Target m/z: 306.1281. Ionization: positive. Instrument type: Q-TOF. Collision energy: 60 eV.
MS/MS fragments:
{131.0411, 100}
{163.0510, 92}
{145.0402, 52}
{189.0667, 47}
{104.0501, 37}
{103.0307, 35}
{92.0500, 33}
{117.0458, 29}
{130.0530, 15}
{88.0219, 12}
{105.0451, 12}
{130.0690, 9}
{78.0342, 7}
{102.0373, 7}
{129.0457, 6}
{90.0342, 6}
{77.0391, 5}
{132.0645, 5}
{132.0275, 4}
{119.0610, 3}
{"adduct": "[M+H]+", "formula": "C15H19N3O2S", "name": "methyl 2-[(2-methylthiomorpholin-4-yl)methyl]imidazo[1,2-a]pyridine-8-carboxylate", "smiles": "S1CCN(Cc2cn3cccc(C(=O)OC)c3n2)CC1C"}
